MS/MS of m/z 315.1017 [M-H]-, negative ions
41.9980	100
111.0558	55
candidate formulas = C15H17N4O2P (+0.2 ppm), C16H17ClN4O (-0.4 ppm), C12H18FN4O3P (-3.4 ppm), C13H18ClFN4O2 (-4.0 ppm); 29 CHNOPSFCl formulas within 5 ppm
formula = C16H17ClN4O
rdbe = 10
groups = urea, benzene ring, pyridine, aryl chloride
smiles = c1cc(CNC(=O)NC2CN(c3ccccn3)C2)ccc1Cl
name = 1-[(4-chlorophenyl)methyl]-3-[1-(pyridin-2-yl)azetidin-3-yl]urea
instrument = Orbitrap ID-X
collision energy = 30% (normalized)
